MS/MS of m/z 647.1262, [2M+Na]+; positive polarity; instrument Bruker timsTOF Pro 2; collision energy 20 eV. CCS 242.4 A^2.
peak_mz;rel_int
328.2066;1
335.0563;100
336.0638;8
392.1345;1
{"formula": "C15H12N4O2S", "precursor_ion": "C30H24N8NaO4S2+"}
